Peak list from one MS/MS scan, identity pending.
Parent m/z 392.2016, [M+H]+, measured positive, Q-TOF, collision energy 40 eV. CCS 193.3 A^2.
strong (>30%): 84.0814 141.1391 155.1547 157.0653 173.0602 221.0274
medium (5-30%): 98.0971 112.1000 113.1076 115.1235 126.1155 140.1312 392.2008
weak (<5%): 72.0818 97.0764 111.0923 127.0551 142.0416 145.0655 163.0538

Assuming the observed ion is [M+H]+, M is 392.2016 - 1.0073 = 391.1943 Da.
Got 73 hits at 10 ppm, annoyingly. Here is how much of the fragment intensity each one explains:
C20H27ClFN5 +1.1 ppm, 68%
C17H28ClF2N5O -1.8 ppm, 69%
C18H23F2N7O +2.8 ppm, 77%
C20H29N3O3S +3.5 ppm, 99%
C10H27F2N9O3S +4.5 ppm, 89%
Formula C20H29N3O3S matches the most product ion signal (+3.5 ppm, 8 rings plus double bonds).
Proposed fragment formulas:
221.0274 C11H9O3S+, loss of C9H21N3
157.0653 C11H9O+, loss of C9H21N3O2S
155.1547 C9H19N2+, loss of C11H11NO3S
141.1391 C8H17N2+, loss of C12H13NO3S
84.0814 C5H10N+, loss of C15H20N2O3S
Q: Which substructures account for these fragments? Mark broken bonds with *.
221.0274 *S(=O)(=O)c1ccc(OC)c2ccccc12
157.0653 *c1ccc(OC)c2ccccc12
155.1547 *CC(C)N1CCN(CC)CC1
141.1391 *C(C)N1CCN(CC)CC1
Hence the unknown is CCN1CCN(C(C)CNS(=O)(=O)c2ccc(OC)c3ccccc23)CC1, corresponding to C20H29N3O3S.
